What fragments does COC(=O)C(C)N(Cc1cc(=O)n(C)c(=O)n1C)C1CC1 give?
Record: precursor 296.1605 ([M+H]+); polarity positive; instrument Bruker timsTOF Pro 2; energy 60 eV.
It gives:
- pico m/z 68.0503, int. 27 C4H6N+
- pico m/z 77.0382, int. 12 C6H5+
- pico m/z 81.0445, int. 39 C4H5N2+
- pico m/z 84.0807, int. 39 C5H10N+
- pico m/z 93.0584, int. 26 C6H7N+
- pico m/z 94.0295, int. 23 C5H4NO+
- pico m/z 94.0659, int. 25 C6H8N+
- pico m/z 95.0498, int. 36 C6H7O+
- pico m/z 95.0620, int. 37 C5H7N2+
- pico m/z 96.0817, int. 70 C6H10N+
- pico m/z 105.0332, int. 28 C7H5O+
- pico m/z 107.0609, int. 42 C6H7N2+
- pico m/z 125.0716, int. 100 C6H9N2O+
- pico m/z 128.1055, int. 25
- pico m/z 134.0604, int. 53
- pico m/z 139.0877, int. 21
- pico m/z 141.0657, int. 86 C6H9N2O2+
- pico m/z 160.0413, int. 29
- pico m/z 165.0661, int. 15 C8H9N2O2+
- pico m/z 167.0925, int. 17
